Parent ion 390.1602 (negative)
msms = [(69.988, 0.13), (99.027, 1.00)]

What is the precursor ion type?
[M+HCOO]-
Chemical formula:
C17H23N5OS
What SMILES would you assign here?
CCCc1nnsc1C(=O)NCC1CCN(c2ccncc2)CC1
Which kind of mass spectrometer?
Orbitrap ID-X
CE:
60% (normalized)
